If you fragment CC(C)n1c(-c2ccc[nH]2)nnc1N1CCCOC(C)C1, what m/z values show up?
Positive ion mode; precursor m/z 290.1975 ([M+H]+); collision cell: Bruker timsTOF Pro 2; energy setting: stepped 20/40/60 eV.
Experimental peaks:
dominant (> 30 %): m/z 162.0779 [C7H8N5+], 248.1510 [C12H18N5O+], 290.1979 [C15H24N5O+]
intermediate (5–30 %): m/z 81.0451, 92.0372 [C5H4N2+], 93.0450 [C5H5N2+], 108.0559 [C5H6N3+], 133.0513 [C6H5N4+], 149.0700, 161.0806 [C8H9N4+], 176.0936 [C8H10N5+], 190.1091 [C9H12N5+], 202.1089 [C10H12N5+], 204.1249 [C10H14N5+]
minor (≤ 5 %): m/z 109.0635, 246.1717 [C13H20N5+]
CCS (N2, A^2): 166.8
